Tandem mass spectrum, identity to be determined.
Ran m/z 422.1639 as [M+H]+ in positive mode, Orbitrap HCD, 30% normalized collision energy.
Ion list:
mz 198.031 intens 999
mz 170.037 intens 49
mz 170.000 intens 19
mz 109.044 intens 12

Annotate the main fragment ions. 198.031 C9H9ClNO2+; 170.037 C8H9ClNO+. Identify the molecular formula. C21H25ClFN3O3. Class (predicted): Benzenoids > Phenol ethers > Aminophenyl ethers. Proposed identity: Mosapride. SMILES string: CCOc1cc(N)c(Cl)cc1C(=O)NCC1CN(Cc2ccc(F)cc2)CCO1.
